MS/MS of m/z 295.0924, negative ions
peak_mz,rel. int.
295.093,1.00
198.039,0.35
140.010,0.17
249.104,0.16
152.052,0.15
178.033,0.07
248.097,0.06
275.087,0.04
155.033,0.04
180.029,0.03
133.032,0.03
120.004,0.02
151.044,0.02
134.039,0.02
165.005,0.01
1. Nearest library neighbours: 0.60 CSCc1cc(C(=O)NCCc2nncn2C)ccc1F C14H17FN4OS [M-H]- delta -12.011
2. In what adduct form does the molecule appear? [M-H]-
3. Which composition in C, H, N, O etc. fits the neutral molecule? C14H17FN2O2S
4. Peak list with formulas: 249.104 C13H14FN2O2-; 198.039 C9H9FNOS-; 140.010 C7H5FS-
5. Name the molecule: 4-fluoro-N-(1-methyl-5-oxopyrrolidin-3-yl)-3-[(methylsulfanyl)methyl]benzamide
6. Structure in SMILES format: CSCc1cc(C(=O)NC2CC(=O)N(C)C2)ccc1F
7. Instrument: Bruker timsTOF Pro 2
8. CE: stepped 20/40/60 eV
9. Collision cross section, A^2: 174.0
